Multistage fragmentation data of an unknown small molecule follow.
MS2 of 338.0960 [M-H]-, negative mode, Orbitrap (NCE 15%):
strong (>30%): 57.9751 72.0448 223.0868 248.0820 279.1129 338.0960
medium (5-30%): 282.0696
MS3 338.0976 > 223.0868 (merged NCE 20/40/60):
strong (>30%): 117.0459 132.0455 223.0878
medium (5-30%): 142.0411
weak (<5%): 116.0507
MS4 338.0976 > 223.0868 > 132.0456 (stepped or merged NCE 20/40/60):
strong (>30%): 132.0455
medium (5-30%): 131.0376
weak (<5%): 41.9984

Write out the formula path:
C18H16N3O2S- -(C4H5NOS)-> C14H11N2O- -(C6H5N)-> C8H6NO-
1. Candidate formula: C18H17N3O2S
2. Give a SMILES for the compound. c1cc(-c2nc3cc(C)ccc3o2)ccc1NC(=S)NC(=O)CC
